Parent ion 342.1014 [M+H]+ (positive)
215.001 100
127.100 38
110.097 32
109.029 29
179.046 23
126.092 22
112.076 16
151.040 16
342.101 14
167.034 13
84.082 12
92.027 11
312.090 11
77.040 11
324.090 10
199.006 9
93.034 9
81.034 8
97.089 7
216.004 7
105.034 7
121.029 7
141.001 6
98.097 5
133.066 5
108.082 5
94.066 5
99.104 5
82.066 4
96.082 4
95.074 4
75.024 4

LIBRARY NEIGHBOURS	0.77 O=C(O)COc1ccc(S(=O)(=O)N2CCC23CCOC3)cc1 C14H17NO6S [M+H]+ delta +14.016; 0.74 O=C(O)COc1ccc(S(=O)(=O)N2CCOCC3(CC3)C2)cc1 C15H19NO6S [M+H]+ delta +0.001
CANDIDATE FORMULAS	C15H19NO6S (+2.4 ppm), C9H17F5N3O3P (+4.0 ppm), C16H12FN5O3 (+5.0 ppm), C12H15N5O7 (-8.9 ppm); 77 CHNOPSFCl formulas within 10 ppm
FORMULA	C15H19NO6S
DIAGNOSTIC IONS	77.040 = phenyl
GROUPS	carboxylic acid, sulfonamide, benzene ring
NAME	2-[4-({2,2-dimethyl-3-oxabicyclo[3.1.0]hexan-1-yl}sulfamoyl)phenoxy]acetic acid
SMILES	C1C2COC(C)(C)C12NS(=O)(=O)c1ccc(OCC(=O)O)cc1
INSTRUMENT	Bruker timsTOF Pro 2
COLLISION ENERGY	stepped 20/40/60 eV
CCS	174.3
